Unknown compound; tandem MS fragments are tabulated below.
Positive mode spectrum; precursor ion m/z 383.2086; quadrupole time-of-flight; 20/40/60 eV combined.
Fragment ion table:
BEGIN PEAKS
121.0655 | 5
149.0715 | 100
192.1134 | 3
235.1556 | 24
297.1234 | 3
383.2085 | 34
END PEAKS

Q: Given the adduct [M+H]+, what is the neutral mass? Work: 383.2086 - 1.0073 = 382.2013 Da.
How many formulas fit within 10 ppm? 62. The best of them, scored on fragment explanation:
C14H26N10OS +0.4 ppm, 100%
C21H26N4O3 +2.2 ppm, 100%
C16H27ClN8O +4.4 ppm, 100%
C15H27N8O2P +4.9 ppm, 100%
C16H35ClN4S2 +5.6 ppm, 100%
Tie-break: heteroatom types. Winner C21H26N4O3 (+2.2 ppm, RDBE 11); runner-up C14H26N10OS needs more element kinds.
Working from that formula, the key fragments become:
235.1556 C12H19N4O+, loss of C9H8O2
192.1134 C10H14N3O+, loss of C11H13NO2
149.0715 C8H9N2O+, loss of C13H18N2O2
121.0655 C8H9O+, loss of C13H18N4O2
Fragment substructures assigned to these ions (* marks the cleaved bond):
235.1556 *N1CCN(C(=O)c2cc(C3CC3)n(C)n2)CC1
149.0715 *C(=O)c1cc(C2CC2)n(C)n1
121.0655 *Cc1cccc(OC)c1
Formula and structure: C21H26N4O3; COc1cccc(CC(=O)N2CCN(C(=O)c3cc(C4CC4)n(C)n3)CC2)c1
Some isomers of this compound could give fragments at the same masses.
